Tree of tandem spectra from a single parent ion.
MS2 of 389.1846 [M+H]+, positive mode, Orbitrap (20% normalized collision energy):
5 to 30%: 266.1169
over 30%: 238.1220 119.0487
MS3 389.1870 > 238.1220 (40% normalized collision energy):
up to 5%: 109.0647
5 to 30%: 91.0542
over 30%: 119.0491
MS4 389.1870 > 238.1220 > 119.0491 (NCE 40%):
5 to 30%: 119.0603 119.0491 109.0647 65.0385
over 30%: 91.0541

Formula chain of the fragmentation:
C24H25N2O3+ -(C8H9NO2)-> C16H16NO+ -(C8H9N)-> C8H7O+
Question: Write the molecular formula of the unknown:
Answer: C24H24N2O3
Question: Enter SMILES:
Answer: COc1ccc(NC(=O)C(Cc2ccccc2)NC(=O)c2ccc(C)cc2)cc1
